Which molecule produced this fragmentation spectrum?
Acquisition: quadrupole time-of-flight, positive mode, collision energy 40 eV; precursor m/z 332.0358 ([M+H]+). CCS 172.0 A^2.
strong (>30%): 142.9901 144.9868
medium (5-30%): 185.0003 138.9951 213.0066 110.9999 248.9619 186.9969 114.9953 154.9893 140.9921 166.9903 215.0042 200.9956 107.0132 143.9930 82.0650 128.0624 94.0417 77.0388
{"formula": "C13H14ClNO5S", "smiles": "CC#CCN(C)S(=O)(=O)c1ccc(OCC(=O)O)c(Cl)c1", "name": "2-{4-[(but-2-yn-1-yl)(methyl)sulfamoyl]-2-chlorophenoxy}acetic acid"}
